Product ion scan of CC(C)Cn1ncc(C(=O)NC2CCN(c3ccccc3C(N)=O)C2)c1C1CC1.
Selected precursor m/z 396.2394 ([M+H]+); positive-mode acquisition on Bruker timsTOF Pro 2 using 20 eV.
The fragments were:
172.077 291
191.119 555
208.145 420
379.214 228
396.240 999
